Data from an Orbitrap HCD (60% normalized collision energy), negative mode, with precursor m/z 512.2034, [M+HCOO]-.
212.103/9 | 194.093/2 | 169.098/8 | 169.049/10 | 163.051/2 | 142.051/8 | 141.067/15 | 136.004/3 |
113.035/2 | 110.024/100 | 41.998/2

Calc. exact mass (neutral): 467.2068. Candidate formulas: C16H31FN7O6P (-1.2 ppm), C18H31F6N3O2S (+2.3 ppm), C23H34ClF4NS (+3.3 ppm), C22H30FN3O7 (-3.4 ppm), C13H32F2N7O7P (-3.6 ppm); 92 CHNOPSFCl formulas within 5 ppm. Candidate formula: C22H30FN3O7. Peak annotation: 212.103 C9H14N3O3-; 169.098 C8H13N2O2-; 142.051 C6H8NO3-; 141.067 C6H9N2O2-; 110.024 C5H4NO2-. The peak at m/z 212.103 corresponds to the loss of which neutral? C14H17FO6. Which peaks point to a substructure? 41.998 = cyanate. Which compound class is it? Organic acids and derivatives > Peptidomimetics > Hybrid peptides. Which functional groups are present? ester, amide, ketone, methoxy, carbamate, benzene ring. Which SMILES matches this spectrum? COC(=O)CC(NC(=O)C(C)NC(=O)C(NC(=O)OCc1ccccc1)C(C)C)C(=O)CF.
